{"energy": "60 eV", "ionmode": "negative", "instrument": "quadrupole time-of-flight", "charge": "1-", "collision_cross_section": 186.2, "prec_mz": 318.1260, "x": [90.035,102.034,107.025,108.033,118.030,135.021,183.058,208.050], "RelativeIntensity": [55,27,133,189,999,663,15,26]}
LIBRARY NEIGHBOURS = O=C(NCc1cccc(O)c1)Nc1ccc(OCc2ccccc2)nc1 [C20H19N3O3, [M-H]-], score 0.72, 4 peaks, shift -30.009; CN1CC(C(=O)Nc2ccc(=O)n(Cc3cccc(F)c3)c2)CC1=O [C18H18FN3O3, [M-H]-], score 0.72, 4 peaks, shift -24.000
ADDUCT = [M-H]-
FORMULA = C19H17N3O2
FRAGMENTS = 135.021 C6H3N2O2-; 118.030 C7H4NO-; 108.033 C5H4N2O-; 107.025 C5H3N2O-; 90.035 C6H4N-
GROUPS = amide; nitrile; benzene ring; pyridine
SMILES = N#Cc1ccccc1Oc1ccc(NC(=O)C2CC=CCC2)cn1
